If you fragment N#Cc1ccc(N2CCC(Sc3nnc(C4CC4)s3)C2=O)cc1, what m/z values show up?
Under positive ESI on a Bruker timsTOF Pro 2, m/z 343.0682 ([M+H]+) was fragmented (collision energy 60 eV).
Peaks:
Intense [above 30% of base peak]: m/z 131.061 129.045 127.033 102.034
Moderate [5-30%]: m/z 68.050 185.071 155.062 100.022
Collision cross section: 184.8
